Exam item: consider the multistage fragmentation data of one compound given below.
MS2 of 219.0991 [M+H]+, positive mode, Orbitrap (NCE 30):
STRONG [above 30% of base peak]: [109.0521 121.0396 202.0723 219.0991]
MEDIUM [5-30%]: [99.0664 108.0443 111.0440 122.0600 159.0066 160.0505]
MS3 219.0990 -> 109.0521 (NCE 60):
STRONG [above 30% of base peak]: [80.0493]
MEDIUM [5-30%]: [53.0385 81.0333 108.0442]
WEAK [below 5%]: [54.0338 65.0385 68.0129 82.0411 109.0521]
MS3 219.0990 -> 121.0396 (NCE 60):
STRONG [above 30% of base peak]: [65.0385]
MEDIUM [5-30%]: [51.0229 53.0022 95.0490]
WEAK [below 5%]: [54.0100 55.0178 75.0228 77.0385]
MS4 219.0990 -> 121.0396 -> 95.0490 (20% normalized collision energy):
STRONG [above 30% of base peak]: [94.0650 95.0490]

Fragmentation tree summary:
C9H11N6O+ -(C3H6N4)-> C6H5N2O+
FORMULA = C9H10N6O
SMILES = c1(N=Nc2c(N)n[nH]c2N)ccc(O)cc1
